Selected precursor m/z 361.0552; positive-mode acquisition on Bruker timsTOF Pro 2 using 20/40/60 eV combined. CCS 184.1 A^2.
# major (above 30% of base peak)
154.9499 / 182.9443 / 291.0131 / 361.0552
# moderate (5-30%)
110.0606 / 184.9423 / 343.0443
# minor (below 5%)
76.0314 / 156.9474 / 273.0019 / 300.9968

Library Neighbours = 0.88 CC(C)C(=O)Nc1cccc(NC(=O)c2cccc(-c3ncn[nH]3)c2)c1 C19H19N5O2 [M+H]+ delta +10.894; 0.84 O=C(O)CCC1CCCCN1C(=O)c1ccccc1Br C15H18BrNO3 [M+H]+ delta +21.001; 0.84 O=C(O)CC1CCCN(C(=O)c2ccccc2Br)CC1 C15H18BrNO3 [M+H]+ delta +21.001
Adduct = [M+H]+
Formula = C17H17BrN2O2
Precursor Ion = C17H18BrN2O2+
Smiles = CC(C)C(=O)Nc1cccc(NC(=O)c2ccccc2Br)c1
